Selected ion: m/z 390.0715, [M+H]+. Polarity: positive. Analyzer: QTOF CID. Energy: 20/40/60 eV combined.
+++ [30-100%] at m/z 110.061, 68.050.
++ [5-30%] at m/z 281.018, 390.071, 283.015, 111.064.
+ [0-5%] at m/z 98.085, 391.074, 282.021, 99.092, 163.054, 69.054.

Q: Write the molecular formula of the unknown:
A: C15H20ClN3O3S2
Q: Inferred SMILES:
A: Cc1noc(C)c1CN1CCCN(S(=O)(=O)c2ccc(Cl)s2)CC1
